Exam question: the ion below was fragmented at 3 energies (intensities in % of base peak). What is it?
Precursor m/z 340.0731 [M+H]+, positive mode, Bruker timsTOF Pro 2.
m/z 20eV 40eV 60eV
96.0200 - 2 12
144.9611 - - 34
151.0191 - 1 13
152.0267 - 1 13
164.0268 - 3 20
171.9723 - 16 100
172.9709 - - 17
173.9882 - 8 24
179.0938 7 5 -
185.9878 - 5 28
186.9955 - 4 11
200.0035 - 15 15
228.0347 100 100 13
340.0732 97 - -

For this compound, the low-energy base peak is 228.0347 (C11H12Cl2N+) and the high-energy base peak is 171.9723 (C7H4Cl2N+).
FRAGMENTS: 228.0347 C11H12Cl2N+, 200.0035 C9H8Cl2N+, 185.9878 C8H6Cl2N+, 173.9882 C7H6Cl2N+, 171.9723 C7H4Cl2N+, 164.0268 C9H7ClN+, 152.0267 C8H7ClN+, 144.9611 C6H3Cl2+
FORMULA: C14H15Cl2N5O
NAME: N-[1-(2,4-dichlorophenyl)piperidin-3-yl]-1H-1,2,4-triazole-3-carboxamide
SMILES: O=C(NC1CCCN(c2ccc(Cl)cc2Cl)C1)c1nc[nH]n1
